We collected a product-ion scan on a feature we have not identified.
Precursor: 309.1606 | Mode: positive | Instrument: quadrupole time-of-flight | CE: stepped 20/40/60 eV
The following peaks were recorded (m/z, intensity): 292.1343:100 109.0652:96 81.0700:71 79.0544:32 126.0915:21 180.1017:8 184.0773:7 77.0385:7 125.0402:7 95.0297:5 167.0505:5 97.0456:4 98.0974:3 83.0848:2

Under [M+H]+, neutral M equals 309.1606 - 1.0073 = 308.1533 Da.
Mass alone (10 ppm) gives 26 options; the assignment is C16H21FN2O3, error -1.0 ppm, RDBE 7.
What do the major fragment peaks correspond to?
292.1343 C16H19FNO3+, loss of ammonia (H3N)
184.0773 C9H11FNO2+, loss of C7H11NO
180.1017 C10H14NO2+, loss of C6H8FNO
126.0915 C7H12NO+, loss of C9H10FNO2
125.0402 C7H6FO+, loss of C9H16N2O2
109.0652 C7H9O+, loss of C9H13FN2O2
81.0700 C6H9+, loss of C10H13FN2O3
79.0544 C6H7+, loss of C10H15FN2O3
77.0385 C6H5+, loss of C10H17FN2O3; phenyl
Product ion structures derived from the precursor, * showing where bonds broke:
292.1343 *C(=O)C1CCCCC1NC(=O)CCOc1ccccc1F
184.0773 *NC(=O)CCOc1ccccc1F
180.1017 *CCC(=O)NC1CCCCC1C(*)=O
126.0915 *C1CCCCC1C(N)=O
Match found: C16H21FN2O3 / NC(=O)C1CCCCC1NC(=O)CCOc1ccccc1F
Note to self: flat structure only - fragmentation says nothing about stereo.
